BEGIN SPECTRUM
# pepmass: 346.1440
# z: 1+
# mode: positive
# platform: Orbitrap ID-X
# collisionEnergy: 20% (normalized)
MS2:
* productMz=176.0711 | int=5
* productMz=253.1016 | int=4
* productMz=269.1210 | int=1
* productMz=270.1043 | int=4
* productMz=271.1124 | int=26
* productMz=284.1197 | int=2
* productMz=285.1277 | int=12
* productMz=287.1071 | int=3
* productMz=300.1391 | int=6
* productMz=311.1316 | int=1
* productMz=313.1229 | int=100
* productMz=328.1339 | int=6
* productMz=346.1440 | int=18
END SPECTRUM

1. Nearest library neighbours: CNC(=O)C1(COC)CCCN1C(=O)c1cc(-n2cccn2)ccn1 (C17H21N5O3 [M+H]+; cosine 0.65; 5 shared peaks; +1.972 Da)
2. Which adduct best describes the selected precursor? [M+H]+
3. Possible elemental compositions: C22H19NO3 (+0.7 ppm), C14H29ClFNOS2 (+1.2 ppm), C16H25Cl2N3O (-2.2 ppm), C16H20N5O2P (+3.7 ppm), C10H23N3O10 (-4.7 ppm); 32 CHNOPSFCl formulas within 5 ppm
4. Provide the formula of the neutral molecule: C22H19NO3
5. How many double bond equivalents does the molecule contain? 14
6. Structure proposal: COc1ccc(C=CC(=O)NO)c(-c2ccc(-c3ccccc3)cc2)c1
7. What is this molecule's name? HDAC8-IN-1
